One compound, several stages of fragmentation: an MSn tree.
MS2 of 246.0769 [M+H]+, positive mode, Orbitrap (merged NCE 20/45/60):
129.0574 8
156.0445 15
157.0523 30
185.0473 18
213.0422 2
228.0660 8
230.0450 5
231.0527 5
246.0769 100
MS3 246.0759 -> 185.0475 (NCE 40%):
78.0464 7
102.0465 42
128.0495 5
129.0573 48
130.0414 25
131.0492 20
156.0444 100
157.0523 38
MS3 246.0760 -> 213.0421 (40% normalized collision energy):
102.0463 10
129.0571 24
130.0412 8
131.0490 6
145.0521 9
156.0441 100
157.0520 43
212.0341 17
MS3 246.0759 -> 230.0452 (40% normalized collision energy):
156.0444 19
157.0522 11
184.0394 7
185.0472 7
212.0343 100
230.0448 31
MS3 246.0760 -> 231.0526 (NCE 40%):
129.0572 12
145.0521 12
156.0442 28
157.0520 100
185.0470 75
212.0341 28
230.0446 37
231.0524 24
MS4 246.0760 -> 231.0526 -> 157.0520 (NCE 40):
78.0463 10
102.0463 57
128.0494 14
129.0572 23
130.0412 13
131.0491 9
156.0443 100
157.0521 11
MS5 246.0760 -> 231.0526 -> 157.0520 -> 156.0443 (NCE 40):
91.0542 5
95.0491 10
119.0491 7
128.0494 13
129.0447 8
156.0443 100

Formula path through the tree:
C13H12NO4+ -(C2H5O2)-> C11H7NO2+
C13H12NO4+ -(CH5O)-> C12H7NO3+
C13H12NO4+ -(CH4)-> C12H8NO4+
C13H12NO4+ -(CH3)-> C12H9NO4+ -(C2H2O3)-> C10H7NO+ -(H)-> C10H6NO+
- Identify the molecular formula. C13H11NO4
- Putative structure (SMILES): COc1ccccc1-c1ccc(C(=O)O)c(=O)[nH]1
